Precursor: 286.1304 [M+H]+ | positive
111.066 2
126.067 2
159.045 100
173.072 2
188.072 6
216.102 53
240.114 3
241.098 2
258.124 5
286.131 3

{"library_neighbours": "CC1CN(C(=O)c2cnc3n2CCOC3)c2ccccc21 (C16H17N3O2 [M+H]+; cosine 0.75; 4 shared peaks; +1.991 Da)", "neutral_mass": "285.1226", "formula": "C14H15N5O2", "rdbe": "10", "groups": "amide; benzene ring; furan", "smiles": "Cc1cccc2cc(C(=O)NCCCc3nn[nH]n3)oc12", "instrument": "Bruker timsTOF Pro 2", "collision_energy": "20 eV", "ccs": "171.0"}
